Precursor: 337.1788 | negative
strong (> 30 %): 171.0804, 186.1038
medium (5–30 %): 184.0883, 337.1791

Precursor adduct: [M-H]-
Composition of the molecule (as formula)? C18H22N6O
SMILES: Cc1ccccc1-c1cc(NC(=O)NCCCn2ccnc2)n(C)n1
Name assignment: 1-[3-(1H-imidazol-1-yl)propyl]-3-[1-methyl-3-(2-methylphenyl)-1H-pyrazol-5-yl]urea
Which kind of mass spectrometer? Bruker timsTOF Pro 2
Energy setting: stepped 20/40/60 eV
CCS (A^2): 193.7
